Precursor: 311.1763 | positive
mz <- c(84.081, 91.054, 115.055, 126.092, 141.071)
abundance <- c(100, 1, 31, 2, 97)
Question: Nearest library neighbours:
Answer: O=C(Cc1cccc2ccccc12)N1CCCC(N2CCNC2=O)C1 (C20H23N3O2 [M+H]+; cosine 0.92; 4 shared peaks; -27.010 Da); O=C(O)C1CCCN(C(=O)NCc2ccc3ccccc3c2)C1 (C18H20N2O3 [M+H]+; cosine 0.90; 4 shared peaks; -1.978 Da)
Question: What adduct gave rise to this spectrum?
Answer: [M+H]+
Question: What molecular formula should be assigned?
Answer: C19H22N2O2
Question: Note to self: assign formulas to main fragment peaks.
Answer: 141.071 C11H9+; 84.081 C5H10N+
Question: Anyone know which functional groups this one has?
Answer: amide, benzene ring, piperidine
Question: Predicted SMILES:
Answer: C1CCCC(CC(N)=O)N1C(=O)Cc1cccc2ccccc12
Question: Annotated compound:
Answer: 2-{1-[2-(naphthalen-1-yl)acetyl]piperidin-2-yl}acetamide
Question: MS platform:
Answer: Bruker timsTOF Pro 2
Question: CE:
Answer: 60 eV
Question: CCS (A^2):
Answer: 170.6
